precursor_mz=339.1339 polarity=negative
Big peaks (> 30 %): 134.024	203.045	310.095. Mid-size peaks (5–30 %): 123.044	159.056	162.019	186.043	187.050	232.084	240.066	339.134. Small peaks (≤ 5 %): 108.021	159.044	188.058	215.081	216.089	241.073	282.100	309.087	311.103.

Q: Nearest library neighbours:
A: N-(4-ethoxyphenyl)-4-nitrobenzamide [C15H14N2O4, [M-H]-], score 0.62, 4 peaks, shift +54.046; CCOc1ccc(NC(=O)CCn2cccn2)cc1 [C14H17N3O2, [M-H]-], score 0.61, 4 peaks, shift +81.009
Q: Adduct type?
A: [M-H]-
Q: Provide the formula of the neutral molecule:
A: C19H20N2O4
Q: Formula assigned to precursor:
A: C19H19N2O4-
Q: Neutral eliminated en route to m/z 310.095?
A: C2H5
Q: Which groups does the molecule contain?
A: phenol; methoxy; benzene ring; pyrazole
Q: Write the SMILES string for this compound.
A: CCOc1ccc(-c2n[nH]c(C)c2Oc2cccc(OC)c2)c(O)c1
Q: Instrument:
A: Orbitrap ID-X
Q: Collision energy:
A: 45% (normalized)
